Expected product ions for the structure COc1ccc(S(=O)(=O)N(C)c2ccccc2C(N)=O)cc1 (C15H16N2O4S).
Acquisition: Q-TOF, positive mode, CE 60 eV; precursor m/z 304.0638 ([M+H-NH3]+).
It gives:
Mz = 63.023, intensity = 58, ion = C5H3+
Mz = 77.039, intensity = 999, ion = C6H5+
Mz = 86.060, intensity = 46
Mz = 92.026, intensity = 967, ion = C6H4O+
Mz = 95.049, intensity = 112, ion = C6H7O+
Mz = 101.039, intensity = 64
Mz = 104.050, intensity = 152, ion = C7H6N+
Mz = 107.049, intensity = 67, ion = C7H7O+
Mz = 123.045, intensity = 86
Mz = 149.040, intensity = 84
Mz = 154.066, intensity = 57
Mz = 182.061, intensity = 87
Ion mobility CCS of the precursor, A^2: 160.3
